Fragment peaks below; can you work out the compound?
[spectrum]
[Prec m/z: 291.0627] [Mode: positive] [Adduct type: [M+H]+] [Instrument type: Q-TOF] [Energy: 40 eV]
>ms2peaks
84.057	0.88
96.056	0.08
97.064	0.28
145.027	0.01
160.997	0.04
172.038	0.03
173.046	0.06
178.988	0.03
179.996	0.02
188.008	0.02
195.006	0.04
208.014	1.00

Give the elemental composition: C11H10ClF3N4
Give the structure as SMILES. c1nnn(C)c1CNc1ccc(Cl)c(C(F)(F)F)c1
